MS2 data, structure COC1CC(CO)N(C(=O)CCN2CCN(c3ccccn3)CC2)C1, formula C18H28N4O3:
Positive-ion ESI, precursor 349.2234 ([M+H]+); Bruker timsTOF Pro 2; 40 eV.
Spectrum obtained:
78.0347,3 (C5H4N+)
82.0660,9 (C5H8N+)
95.0608,9 (C5H7N2+)
119.0613,6 (C7H7N2+)
121.0767,100 (C7H9N2+)
133.0771,3 (C8H9N2+)
145.0774,6 (C9H9N2+)
147.0927,97 (C9H11N2+)
176.1190,96 (C10H14N3+)
CCS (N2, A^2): 188.7
